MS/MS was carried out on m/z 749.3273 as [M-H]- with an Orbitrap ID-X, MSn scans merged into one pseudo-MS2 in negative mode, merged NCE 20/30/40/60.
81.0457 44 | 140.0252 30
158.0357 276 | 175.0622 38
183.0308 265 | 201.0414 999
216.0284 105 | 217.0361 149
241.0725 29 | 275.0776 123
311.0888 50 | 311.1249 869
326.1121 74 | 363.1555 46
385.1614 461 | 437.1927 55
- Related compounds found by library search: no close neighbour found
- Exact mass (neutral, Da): 750.3350
- Which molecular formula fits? C37H42N12O6
- Index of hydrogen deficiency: 23
- Name: STING agonist-3
- Proposed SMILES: CCn1nc(C)cc1C(=O)Nc1nc2cc(C(N)=O)ccc2n1CC=CCn1c(NC(=O)c2cc(C)nn2CC)nc2cc(C(N)=O)cc(OCCCO)c21
